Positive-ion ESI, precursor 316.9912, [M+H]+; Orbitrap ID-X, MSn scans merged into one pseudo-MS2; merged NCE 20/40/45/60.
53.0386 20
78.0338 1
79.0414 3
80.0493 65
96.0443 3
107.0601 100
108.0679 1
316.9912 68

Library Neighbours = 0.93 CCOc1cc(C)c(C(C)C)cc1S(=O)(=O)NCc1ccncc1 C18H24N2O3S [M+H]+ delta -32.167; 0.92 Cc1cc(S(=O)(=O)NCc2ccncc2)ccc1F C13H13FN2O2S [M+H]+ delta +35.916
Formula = C12H10Cl2N2O2S
Fragments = 107.0601 C6H7N2+, 80.0493 C5H6N+, 79.0414 C5H5N+
Groups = sulfonamide; benzene ring; pyridine; aryl chloride
Smiles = O=S(=O)(NCc1ccncc1)c1cc(Cl)ccc1Cl
